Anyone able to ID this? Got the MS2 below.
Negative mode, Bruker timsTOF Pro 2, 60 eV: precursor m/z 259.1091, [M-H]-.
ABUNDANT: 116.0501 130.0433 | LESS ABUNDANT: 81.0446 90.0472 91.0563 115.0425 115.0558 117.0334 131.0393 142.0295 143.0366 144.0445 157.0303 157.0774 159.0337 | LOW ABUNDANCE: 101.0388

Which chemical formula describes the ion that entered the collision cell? C14H15N2O3-. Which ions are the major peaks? 144.0445 C9H6NO-, 130.0433 C9H6O-, 116.0501 C8H6N-. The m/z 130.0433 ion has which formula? C9H6O-. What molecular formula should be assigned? C14H16N2O3. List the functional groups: carboxylic acid, aniline nitrogen, benzene ring. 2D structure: Cc1noc(C)c1N(C)Cc1ccccc1C(=O)O.
